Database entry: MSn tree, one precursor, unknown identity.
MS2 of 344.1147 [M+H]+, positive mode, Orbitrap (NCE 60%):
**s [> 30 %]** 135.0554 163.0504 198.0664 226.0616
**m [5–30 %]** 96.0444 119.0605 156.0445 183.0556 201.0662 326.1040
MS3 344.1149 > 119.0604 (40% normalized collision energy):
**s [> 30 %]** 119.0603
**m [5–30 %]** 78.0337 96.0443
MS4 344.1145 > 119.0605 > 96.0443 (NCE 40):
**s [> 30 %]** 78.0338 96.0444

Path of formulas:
C19H14N5O2+ -(C12H7N3O2)-> C7H7N2+
{"formula": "C19H13N5O2", "smiles": "O=C(Nc1ccc2nc(-c3ccco3)[nH]c2c1)c1cccn2ccnc12"}
